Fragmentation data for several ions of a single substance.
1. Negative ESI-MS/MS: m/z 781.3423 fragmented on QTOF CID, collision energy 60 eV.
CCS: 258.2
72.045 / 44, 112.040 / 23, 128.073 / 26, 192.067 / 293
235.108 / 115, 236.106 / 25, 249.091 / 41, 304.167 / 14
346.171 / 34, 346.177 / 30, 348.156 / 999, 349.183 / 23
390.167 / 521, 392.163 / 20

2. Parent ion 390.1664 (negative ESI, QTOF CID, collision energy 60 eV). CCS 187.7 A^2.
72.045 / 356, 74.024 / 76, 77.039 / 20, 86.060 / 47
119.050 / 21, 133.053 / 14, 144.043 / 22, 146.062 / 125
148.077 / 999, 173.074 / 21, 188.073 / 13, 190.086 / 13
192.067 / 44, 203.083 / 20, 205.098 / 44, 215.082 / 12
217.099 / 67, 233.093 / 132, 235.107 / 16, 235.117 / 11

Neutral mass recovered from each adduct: 391.1748 from 781.3423 as [2M-H]-; 391.1737 from 390.1664 as [M-H]-.
FORMULA	C19H25N3O6
FRAGMENTS	from the [M-H]- precursor, 233.093 C12H13N2O3-, 148.077 C9H10NO-, 146.062 C9H8NO-, 74.024 C2H4NO2-, 72.045 C3H6NO-
SMILES	C1COC(CN(CC(=O)O)C(C)=O)CN1C(=O)c1cccc(C(=O)N(C)C)c1
